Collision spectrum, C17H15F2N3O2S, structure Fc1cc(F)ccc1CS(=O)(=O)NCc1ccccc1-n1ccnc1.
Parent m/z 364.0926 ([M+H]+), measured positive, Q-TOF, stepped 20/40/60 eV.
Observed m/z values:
big peaks, over 30% | 364.0934,172.0879,127.0364
mid-size peaks, 5 to 30% | 157.0772
small peaks, up to 5% | 300.1316,220.0547,170.0725,169.0697,156.0688,155.0616,145.0767,144.0694,130.0659,117.0581
Ion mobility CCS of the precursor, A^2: 176.9
